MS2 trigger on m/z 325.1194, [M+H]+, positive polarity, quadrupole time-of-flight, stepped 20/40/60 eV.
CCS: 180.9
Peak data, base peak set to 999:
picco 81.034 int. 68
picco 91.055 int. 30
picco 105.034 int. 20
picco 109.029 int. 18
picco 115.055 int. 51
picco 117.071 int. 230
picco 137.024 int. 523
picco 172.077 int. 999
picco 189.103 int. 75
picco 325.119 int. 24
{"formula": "C18H16N2O4", "smiles": "CC(NC(=O)c1ccc(O)cc1O)c1ncc(-c2ccccc2)o1"}
